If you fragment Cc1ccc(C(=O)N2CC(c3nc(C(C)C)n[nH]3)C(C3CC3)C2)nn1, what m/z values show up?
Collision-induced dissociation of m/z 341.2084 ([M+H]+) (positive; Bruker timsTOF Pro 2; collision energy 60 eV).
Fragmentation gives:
93.0451 33 [C5H5N2+] | 95.0611 21 [C5H7N2+] | 96.0558 13 [C4H6N3+] | 108.0589 23 [C7H8O+]
112.0875 17 [C5H10N3+] | 121.0404 28 [C6H5N2O+] | 122.0721 22 [C6H8N3+] | 123.0797 14 [C8H11O+]
125.0953 28 | 134.0725 16 [C7H8N3+] | 135.0798 23 | 136.0855 21
138.1035 38 [C7H12N3+] | 150.0670 13 [C7H8N3O+] | 150.1035 37 [C8H12N3+] | 162.1026 60 [C9H12N3+]
176.1190 100 [C10H14N3+] | 188.1192 26 [C11H14N3+] | 190.1343 14 [C11H16N3+] | 192.1504 18 [C11H18N3+]
CCS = 182.0
